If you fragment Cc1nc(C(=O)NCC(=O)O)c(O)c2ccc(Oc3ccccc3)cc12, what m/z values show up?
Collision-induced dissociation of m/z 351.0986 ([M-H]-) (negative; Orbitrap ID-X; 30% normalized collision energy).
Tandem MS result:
100.004	46	C3H2NO3-
112.004	147
173.048	25	C10H7NO2-
238.087	20	C15H12NO2-
250.087	149	C16H12NO2-
307.108	999	C18H15N2O3-
